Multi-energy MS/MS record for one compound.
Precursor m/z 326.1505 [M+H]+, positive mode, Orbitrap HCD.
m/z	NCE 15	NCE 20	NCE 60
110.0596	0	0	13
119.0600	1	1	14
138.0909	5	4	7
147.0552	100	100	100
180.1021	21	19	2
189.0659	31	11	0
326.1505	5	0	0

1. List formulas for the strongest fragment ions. 189.0659 C10H9N2O2+; 180.1021 C10H14NO2+; 147.0552 C8H7N2O+; 119.0600 C7H7N2+; 110.0596 C6H8NO+
2. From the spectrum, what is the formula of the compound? C18H19N3O3
3. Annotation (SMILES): CCOc1ccc(NC(=O)CC2Nc3ccccc3NC2=O)cc1
